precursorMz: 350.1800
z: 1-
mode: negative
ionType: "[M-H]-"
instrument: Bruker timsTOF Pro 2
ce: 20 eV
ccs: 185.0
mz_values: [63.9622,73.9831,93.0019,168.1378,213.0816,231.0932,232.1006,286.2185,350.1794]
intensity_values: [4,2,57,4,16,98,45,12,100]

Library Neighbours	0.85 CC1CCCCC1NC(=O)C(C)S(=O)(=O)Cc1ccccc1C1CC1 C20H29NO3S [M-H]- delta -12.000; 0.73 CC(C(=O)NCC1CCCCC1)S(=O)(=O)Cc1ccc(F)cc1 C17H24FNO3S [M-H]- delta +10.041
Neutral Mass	351.1868
Candidate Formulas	C19H29NO3S (+1.3 ppm), C13H30N5O2PS (+4.3 ppm), C15H25N7OS (+9.0 ppm); 32 CHNOPSFCl formulas within 10 ppm
Formula	C19H29NO3S
Precursor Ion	C19H28NO3S-
Smiles	Cc1ccc(C)c(CS(=O)(=O)C(C)C(=O)NC2CCC(C)CC2)c1
